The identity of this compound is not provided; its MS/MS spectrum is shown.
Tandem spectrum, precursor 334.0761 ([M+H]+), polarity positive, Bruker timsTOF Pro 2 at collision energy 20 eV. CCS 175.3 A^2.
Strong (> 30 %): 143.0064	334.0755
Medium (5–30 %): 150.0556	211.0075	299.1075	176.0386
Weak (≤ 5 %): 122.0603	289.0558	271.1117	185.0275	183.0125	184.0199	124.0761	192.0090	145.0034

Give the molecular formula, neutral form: C16H13ClFN3O2. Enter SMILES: Fc1c(Cl)cccc1Cc1noc(-c2noc3c2CCCC3)n1. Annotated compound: 3-{3-[(3-chloro-2-fluorophenyl)methyl]-1,2,4-oxadiazol-5-yl}-4,5,6,7-tetrahydro-1,2-benzoxazole.
